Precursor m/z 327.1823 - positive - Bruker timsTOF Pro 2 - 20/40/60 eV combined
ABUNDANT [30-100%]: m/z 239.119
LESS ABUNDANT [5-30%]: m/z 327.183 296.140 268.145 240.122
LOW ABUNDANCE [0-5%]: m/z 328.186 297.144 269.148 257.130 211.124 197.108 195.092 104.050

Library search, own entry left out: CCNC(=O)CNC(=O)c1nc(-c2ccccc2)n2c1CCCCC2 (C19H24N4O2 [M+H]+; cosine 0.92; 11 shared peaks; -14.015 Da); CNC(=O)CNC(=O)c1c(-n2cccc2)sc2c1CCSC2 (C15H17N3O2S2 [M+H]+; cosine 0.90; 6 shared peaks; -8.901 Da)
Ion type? [M+H]+
What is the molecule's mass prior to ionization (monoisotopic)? 326.1743
Which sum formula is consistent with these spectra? C18H22N4O2
Connectivity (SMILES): CNC(=O)CNC(=O)c1nc(-c2ccccc2)n2c1CCCCC2
